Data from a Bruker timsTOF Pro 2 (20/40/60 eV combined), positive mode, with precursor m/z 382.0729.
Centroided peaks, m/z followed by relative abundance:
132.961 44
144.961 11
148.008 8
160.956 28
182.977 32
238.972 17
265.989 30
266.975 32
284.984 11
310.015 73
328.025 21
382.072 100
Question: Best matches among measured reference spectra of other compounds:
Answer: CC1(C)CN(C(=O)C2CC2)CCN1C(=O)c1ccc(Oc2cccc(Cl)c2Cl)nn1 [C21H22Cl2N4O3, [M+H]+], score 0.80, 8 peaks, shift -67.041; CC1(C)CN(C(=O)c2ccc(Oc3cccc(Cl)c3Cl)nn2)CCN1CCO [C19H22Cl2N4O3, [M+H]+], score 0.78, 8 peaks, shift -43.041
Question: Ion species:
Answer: [M+H]+
Question: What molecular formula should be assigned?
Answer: C17H17Cl2N3O3
Question: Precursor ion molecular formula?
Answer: C17H18Cl2N3O3+
Question: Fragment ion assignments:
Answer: 310.015 C13H10Cl2N3O2+; 265.989 C11H6Cl2N3O+; 132.961 C5H3Cl2+
Question: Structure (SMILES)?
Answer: CCC1COCCN1C(=O)c1ccc(Oc2cccc(Cl)c2Cl)nn1
